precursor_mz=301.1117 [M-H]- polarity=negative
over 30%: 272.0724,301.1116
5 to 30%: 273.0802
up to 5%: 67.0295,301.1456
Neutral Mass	302.1201
Formula	C15H18N4OS
Precursor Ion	C15H17N4OS-
Fragments	273.0802 C13H13N4OS-; 272.0724 C13H12N4OS-; 67.0295 C3H3N2-
Neutral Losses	C2H4 (ethylene) to 273.0802
Smiles	CCOc1cccc2sc(NCCCn3ccnc3)nc12
Instrument	Orbitrap ID-X
Collision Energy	20% (normalized)
